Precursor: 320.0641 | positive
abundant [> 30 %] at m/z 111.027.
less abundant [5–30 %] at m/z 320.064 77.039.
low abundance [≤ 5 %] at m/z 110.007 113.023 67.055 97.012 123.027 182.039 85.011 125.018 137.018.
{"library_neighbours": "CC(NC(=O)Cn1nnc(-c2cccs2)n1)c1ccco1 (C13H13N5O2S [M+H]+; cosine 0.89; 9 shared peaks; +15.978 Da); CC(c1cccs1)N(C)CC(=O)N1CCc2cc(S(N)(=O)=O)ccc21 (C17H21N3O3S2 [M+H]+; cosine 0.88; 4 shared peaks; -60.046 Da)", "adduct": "[M+H]+", "formula": "C13H13N5OS2", "rdbe": "10", "smiles": "CC(NC(=O)Cn1nnc(-c2cccs2)n1)c1cccs1", "instrument": "Bruker timsTOF Pro 2", "collision_energy": "20/40/60 eV combined", "ccs": "178.5"}
